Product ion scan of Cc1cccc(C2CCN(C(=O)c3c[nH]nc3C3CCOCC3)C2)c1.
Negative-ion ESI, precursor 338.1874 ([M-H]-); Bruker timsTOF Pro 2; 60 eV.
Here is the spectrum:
- > 30 %: 133.041
- 5–30 %: 119.025, 121.040, 121.077, 147.058, 308.175
- ≤ 5 %: 93.045, 106.053, 107.062, 133.076, 160.051, 161.059, 162.067, 176.082, 190.098
CCS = 192.1
